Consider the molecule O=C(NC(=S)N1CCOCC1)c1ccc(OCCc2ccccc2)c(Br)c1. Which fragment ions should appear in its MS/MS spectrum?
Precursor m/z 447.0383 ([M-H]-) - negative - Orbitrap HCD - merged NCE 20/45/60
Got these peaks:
57.9751 100 CNS-
78.9182 49 Br-
150.9852 8
170.9444 14 C6H4BrO-
201.9085 9
255.9070 39 C8H3BrNO2S-
263.0493 6 C12H11N2O3S-
447.0386 73 C20H20BrN2O3S-
